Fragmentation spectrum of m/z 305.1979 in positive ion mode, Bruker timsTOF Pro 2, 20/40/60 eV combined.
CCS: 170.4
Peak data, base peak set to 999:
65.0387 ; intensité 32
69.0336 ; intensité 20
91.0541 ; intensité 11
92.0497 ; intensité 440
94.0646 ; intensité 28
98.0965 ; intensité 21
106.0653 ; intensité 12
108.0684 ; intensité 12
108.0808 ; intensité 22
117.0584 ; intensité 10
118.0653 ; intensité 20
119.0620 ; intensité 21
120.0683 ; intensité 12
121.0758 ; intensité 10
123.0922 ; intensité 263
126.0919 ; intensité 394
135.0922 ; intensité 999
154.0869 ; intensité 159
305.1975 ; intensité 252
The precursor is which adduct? [M+H]+. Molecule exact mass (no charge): 304.1899. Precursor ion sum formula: C16H25N4O2+. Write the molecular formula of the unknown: C16H24N4O2. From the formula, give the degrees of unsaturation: 7. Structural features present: amide; lactam; aniline nitrogen; pyridine. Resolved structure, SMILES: CCC(C(=O)NCc1cccnc1N(C)C)N1CCCC1=O.
